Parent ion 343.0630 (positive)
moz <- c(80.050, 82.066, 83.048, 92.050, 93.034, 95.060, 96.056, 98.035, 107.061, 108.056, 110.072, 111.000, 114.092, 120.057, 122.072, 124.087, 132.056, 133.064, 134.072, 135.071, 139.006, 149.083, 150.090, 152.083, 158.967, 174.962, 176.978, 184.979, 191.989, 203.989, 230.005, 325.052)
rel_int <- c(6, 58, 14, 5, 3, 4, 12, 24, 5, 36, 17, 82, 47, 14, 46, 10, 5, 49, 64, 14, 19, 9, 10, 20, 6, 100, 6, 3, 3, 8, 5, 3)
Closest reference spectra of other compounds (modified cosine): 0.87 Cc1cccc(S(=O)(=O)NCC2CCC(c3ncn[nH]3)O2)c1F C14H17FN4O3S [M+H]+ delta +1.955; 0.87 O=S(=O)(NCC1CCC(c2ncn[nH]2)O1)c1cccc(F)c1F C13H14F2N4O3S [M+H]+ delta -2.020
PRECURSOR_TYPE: [M+H]+
Give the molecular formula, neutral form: C13H15ClN4O3S
Write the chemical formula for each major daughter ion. 174.962 C6H4ClO2S+; 134.072 C7H8N3+; 111.000 C6H4Cl+
Unsaturation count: 8
SMILES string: O=S(=O)(NCC1CCC(c2ncn[nH]2)O1)c1ccccc1Cl
Which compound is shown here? 2-chloro-N-{[(2R,5S)-5-(1H-1,2,4-triazol-5-yl)oxolan-2-yl]methyl}benzene-1-sulfonamide
MS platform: Bruker timsTOF Pro 2
Collision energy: 40 eV
CCS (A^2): 172.1
